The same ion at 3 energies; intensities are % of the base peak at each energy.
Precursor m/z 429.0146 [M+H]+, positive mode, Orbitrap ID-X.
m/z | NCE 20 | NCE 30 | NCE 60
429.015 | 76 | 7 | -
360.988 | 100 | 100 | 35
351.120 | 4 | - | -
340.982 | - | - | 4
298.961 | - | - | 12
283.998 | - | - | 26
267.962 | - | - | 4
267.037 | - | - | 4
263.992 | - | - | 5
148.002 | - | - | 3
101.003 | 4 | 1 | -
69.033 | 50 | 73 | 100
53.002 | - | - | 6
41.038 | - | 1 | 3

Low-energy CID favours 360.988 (C13H9Cl2F2N4S+), whereas high-energy CID favours 69.033 (C4H5O+).
Q: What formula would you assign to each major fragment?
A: 360.988 C13H9Cl2F2N4S+, 69.033 C4H5O+
Q: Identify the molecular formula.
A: C17H12Cl2F2N4OS
Q: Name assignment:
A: BMS-3
Q: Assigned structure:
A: c1(C(F)F)cc(-c2cnc(NC(=O)C3CC3)s2)n(-c2c(Cl)cccc2Cl)n1
